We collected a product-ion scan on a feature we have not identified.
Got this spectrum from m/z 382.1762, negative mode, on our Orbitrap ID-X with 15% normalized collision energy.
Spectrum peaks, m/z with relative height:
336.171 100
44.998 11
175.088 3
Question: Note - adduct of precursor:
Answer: [M+HCOO]-
Question: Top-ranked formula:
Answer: C20H23N3O2
Question: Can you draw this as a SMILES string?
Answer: CCN1C(=O)Cc2cc(NC(=O)NCCCc3ccccc3)ccc21
